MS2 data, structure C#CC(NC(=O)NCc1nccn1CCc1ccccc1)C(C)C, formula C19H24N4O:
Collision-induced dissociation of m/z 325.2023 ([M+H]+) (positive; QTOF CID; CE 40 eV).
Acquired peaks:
peak_mz	Intensity	Annotation
185.1081	100	C12H13N2+
105.0703	35	C8H9+
170.0841	6	C11H10N2+
81.0454	4	C4H5N2+
169.0764	4	C11H9N2+
228.1138	3	C13H14N3O+
CCS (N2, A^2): 178.6
